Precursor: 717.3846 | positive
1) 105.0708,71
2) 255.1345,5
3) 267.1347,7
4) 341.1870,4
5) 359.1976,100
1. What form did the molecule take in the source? [2M+H]+
2. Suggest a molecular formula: C20H26N2O4
3. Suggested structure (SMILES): Cc1ccc(CN2CC(C(=O)NC3CCC(C(=O)O)CC3)CC2=O)cc1
4. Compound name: 4-{1-[(4-methylphenyl)methyl]-5-oxopyrrolidine-3-amido}cyclohexane-1-carboxylic acid
5. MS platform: Bruker timsTOF Pro 2
6. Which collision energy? 40 eV
7. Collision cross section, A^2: 264.1
